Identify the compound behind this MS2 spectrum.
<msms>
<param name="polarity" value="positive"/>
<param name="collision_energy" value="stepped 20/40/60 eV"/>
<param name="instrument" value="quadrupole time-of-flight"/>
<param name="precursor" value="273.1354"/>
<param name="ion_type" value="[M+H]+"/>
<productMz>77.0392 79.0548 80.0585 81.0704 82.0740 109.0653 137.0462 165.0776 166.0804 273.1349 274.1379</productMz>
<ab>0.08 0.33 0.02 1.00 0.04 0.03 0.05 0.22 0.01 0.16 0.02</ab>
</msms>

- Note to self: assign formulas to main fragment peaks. 165.0776 C7H9N4O+; 81.0704 C6H9+; 79.0548 C6H7+
- Loss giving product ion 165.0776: C7H8O
- What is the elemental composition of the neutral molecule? C14H16N4O2
- What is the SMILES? CCOc1cnc(-c2noc(C3CC=CCC3)n2)cn1
